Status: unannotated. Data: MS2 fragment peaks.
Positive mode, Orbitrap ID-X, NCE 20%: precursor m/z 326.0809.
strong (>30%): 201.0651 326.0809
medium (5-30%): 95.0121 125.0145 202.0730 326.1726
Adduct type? [M]+. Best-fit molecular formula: C18H15ClN2O2. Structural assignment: c1ccc(C(=O)Nc2ccc(NCc3ccc(Cl)cc3)cc2)o1.
